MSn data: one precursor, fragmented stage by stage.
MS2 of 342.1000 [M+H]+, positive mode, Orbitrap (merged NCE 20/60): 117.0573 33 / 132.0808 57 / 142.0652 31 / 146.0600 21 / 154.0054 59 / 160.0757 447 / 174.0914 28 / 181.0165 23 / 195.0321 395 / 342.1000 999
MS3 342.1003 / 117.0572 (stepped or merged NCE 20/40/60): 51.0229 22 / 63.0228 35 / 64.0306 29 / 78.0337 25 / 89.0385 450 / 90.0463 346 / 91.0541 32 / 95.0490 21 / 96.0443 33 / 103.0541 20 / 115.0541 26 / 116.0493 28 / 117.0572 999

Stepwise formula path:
C18H17ClN3O2+, minus C10H10ClN2O2 gives C8H7N+
formula: C18H16ClN3O2
smiles: O=c1cccc2n1CC1CC2CN(c2nc3ccc(Cl)cc3o2)C1
name: 11-(6-chloro-1,3-benzoxazol-2-yl)-7,11-diazatricyclo[7.3.1.0^{2,7}]trideca-2,4-dien-6-one
